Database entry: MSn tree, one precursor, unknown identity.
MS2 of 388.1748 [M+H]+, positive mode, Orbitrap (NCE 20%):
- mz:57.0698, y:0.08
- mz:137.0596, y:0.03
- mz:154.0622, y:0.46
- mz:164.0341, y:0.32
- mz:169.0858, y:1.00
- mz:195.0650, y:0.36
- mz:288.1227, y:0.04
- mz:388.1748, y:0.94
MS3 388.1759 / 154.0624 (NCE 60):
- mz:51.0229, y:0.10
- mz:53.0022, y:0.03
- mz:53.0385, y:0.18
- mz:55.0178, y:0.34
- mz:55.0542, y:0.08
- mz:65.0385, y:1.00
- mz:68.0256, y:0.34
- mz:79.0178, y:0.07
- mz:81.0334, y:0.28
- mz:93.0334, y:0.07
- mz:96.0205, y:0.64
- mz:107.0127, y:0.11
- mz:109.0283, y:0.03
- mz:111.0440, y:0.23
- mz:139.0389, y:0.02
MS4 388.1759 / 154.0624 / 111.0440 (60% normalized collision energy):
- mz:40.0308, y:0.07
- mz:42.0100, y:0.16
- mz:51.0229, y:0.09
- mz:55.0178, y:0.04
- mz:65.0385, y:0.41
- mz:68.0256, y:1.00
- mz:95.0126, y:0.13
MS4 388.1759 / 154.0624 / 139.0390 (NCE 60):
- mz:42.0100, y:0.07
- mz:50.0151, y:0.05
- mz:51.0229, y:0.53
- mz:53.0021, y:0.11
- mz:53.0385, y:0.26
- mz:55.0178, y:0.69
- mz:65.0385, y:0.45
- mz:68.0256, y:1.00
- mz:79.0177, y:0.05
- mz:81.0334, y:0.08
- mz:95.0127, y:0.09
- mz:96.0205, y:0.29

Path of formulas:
C21H26NO6+, minus C13H16NO3 gives C8H10O3+, minus C2H3O gives C6H7O2+
C21H26NO6+, minus C13H16NO3 gives C8H10O3+, minus CH3 gives C7H7O3+
formula: C21H25NO6
smiles: COc1cc(C(=O)Nc2ccc(C(=O)OCC(C)C)cc2)cc(OC)c1OC
